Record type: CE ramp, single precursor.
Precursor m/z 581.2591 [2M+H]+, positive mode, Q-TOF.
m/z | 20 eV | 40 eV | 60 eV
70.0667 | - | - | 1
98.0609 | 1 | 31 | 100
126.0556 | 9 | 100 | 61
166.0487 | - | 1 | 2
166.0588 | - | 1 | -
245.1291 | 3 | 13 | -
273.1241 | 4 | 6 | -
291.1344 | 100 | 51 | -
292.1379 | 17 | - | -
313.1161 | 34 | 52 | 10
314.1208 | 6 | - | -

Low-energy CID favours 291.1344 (C15H19N2O4+), whereas high-energy CID favours 98.0609 (C5H8NO+).
1. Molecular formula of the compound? C15H18N2O4
2. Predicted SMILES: O=C(CN1CCCC1=O)NC(Cc1ccccc1)C(=O)O
